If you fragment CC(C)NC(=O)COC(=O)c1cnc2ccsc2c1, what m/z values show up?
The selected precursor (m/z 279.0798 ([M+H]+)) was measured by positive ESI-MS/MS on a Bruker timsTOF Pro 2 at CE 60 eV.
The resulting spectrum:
(78.034 5) = C5H4N+,(90.035 3),(92.050 10),(109.011 7),(134.006 100) = C7H4NS+,(136.022 66) = C7H6NS+,(162.001 3) = C8H4NOS+,(180.012 42) = C8H6NO2S+
CCS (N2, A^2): 169.1
